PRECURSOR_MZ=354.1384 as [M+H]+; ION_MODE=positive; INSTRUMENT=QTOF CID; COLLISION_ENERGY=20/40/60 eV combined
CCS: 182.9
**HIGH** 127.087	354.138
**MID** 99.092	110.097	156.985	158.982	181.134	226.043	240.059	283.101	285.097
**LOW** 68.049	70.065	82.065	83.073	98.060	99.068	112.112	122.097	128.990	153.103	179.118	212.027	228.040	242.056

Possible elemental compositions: C17H21ClFN3O2 (+1.4 ppm), C14H21F2NO7 (+7.1 ppm), C13H17ClFN9 (+9.0 ppm); 66 CHNOPSFCl formulas within 10 ppm
Deduce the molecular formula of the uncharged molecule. C17H21ClFN3O2
The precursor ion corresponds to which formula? C17H22ClFN3O2+
Annotate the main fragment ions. 283.101 C14H17ClFN2O+, 240.059 C12H12ClFNO+, 226.043 C11H10ClFNO+, 181.134 C10H17N2O+, 156.985 C7H3ClFO+, 127.087 C6H11N2O+, 110.097 C7H12N+, 99.092 C5H11N2+
Single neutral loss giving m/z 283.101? C3H5NO
What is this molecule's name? 4-chloro-2-fluoro-N-[1-(1-methyl-2-oxopyrrolidin-3-yl)piperidin-4-yl]benzamide
Any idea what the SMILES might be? CN1CCC(N2CCC(NC(=O)c3ccc(Cl)cc3F)CC2)C1=O
